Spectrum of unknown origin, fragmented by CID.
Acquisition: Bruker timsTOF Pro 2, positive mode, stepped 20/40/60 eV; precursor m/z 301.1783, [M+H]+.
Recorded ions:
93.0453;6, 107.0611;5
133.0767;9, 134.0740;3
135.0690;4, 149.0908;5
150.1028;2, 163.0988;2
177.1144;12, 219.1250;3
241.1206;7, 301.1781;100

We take [M+H]+, so the intact neutral weighs 301.1783 - 1.0073 = 300.1710 Da.
Got 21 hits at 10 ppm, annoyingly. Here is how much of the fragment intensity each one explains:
C12H21FN6O2 +0.1 ppm, 83%
C13H25N4O2P -1.6 ppm, 75%
C15H20N6O +3.9 ppm, 86%
Equal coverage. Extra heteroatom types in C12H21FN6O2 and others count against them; C15H20N6O stands (+3.9 ppm, RDBE 9).
Diagnostic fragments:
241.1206 C12H13N6+, loss of C3H8O
177.1144 C9H13N4+, loss of C6H8N2O
135.0690 C6H7N4+, loss of C9H14N2O
133.0767 C8H9N2+, loss of C7H12N4O
107.0611 C6H7N2+, loss of C9H14N4O
93.0453 C5H5N2+, loss of C10H16N4O
Structure: C1CC1Nc1cc(N2CCOC(c3cnn(C)c3)C2)ncn1 (C15H20N6O).
